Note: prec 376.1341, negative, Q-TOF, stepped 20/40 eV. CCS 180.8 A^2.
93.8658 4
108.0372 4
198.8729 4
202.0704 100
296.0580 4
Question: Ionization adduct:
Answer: [M+HCOO]-
Question: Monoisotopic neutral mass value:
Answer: 331.1354
Question: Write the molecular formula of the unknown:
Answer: C17H21N3O2S
Question: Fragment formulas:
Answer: 202.0704 C12H12NS-
Question: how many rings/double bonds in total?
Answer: 9
Question: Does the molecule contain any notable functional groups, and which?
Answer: amide; thiophene
Question: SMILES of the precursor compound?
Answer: CC(C(N)=O)N(C)C(=O)c1c(-n2cccc2)sc2c1CCCC2
